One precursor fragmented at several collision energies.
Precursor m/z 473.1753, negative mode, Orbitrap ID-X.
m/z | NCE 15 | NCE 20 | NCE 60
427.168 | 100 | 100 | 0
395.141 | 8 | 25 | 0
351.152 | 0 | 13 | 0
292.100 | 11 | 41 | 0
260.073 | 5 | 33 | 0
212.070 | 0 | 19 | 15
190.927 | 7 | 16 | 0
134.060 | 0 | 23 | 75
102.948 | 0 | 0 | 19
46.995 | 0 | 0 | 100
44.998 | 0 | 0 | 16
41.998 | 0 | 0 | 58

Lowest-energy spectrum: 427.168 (C23H27N2O4S-) on top. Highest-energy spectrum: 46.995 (CH3S-) on top.
Which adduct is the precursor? [M+HCOO]-
Molecular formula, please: C23H28N2O4S
Compound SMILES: COC(=O)C(CCSC)NC(=O)C(Cc1ccccc1)NC(=O)c1ccc(C)cc1
